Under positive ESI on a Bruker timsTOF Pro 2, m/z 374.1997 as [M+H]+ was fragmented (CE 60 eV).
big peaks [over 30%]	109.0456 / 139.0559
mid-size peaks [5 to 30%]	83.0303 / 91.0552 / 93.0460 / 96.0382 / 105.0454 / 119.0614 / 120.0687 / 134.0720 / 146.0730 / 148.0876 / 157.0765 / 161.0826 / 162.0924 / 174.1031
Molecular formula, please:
C19H24FN5O2
Give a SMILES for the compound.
COc1cc(F)cc(CNC2CCN(c3nc(C(N)=O)nc(C)c3C)C2)c1
Proper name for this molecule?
4-[(3R)-3-{[(3-fluoro-5-methoxyphenyl)methyl]amino}pyrrolidin-1-yl]-5,6-dimethylpyrimidine-2-carboxamide
